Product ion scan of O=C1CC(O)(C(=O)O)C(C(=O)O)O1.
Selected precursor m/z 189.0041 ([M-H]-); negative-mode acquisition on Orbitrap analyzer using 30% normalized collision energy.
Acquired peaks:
55.0184   4% "C3H3O-" / 57.0340   9% "C3H5O-" / 73.0288   66% "C3H5O2-" /
83.0132   90% "C4H3O2-" / 99.0081   50% "C4H3O3-" / 101.0238   3% "C4H5O3-" /
127.0029   100% "C5H3O4-" / 189.0030   12% "C6H5O7-"
